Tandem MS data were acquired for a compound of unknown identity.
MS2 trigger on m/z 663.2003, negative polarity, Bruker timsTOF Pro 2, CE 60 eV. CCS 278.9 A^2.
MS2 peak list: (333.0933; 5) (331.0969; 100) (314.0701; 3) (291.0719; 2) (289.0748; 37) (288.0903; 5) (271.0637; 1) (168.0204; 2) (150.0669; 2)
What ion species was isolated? [2M-H]-
Mass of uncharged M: 332.1040
Precursor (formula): C32H33Cl2N8O4-
Annotated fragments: 331.0969 C16H16ClN4O2-, 314.0701 C16H13ClN3O2-, 288.0903 C15H15ClN3O-
Composition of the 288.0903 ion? C15H15ClN3O-
Formula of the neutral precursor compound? C16H17ClN4O2
In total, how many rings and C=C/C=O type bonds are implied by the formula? 10
Please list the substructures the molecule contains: amide, benzene ring, pyrrolidine, pyrimidine, aryl chloride
Identify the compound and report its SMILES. Cc1c(Cl)cccc1C(=O)N1CCC(c2cc(O)nc(N)n2)C1
